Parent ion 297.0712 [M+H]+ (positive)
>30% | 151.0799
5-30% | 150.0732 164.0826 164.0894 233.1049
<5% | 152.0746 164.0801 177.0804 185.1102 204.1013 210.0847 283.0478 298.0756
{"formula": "C13H13FN2O3S", "fragments": "151.0799 C9H10FN+", "smiles": "O=S(=O)(Cc1ccon1)N1CCCc2ccc(F)cc21", "instrument": "Bruker timsTOF Pro 2", "collision_energy": "20 eV", "ccs": "156.9"}
